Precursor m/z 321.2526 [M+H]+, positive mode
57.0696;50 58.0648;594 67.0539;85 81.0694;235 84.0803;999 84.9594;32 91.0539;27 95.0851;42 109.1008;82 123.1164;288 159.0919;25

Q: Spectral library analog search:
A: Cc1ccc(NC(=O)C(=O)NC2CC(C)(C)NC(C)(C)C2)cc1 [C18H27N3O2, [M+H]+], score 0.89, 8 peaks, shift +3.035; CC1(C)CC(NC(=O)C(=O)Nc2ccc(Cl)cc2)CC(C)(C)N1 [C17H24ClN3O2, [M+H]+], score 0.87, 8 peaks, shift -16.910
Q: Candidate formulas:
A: C12H29FN8O (+1.5 ppm), C19H32N2O2 (-3.3 ppm), C17H31F3N2 (+4.3 ppm); 4 CHNOPSFCl formulas within 5 ppm
Q: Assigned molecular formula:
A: C19H32N2O2
Q: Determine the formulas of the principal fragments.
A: 123.1164 C9H15+; 84.0803 C5H10N+; 81.0694 C6H9+; 67.0539 C5H7+; 58.0648 C3H8N+
Q: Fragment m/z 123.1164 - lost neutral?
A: C10H18N2O2
Q: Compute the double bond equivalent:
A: 5
Q: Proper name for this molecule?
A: 9-oxo-N-(2,2,6,6-tetramethyl-4-piperidinyl)bicyclo[3.3.1]nonane-3-carboxamide
Q: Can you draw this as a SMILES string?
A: CC1(C)CC(NC(=O)C2CC3CCCC(C2)C3=O)CC(C)(C)N1
Q: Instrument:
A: Orbitrap ID-X
Q: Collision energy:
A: NCE 60%
